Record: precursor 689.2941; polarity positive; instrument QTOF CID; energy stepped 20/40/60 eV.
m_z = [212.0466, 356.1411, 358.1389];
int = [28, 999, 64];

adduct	[2M+Na]+
formula	C17H23N3O2S
smiles	Cc1nn(C)c(C)c1S(=O)(=O)NC1CC(C)(C)c2ccccc21
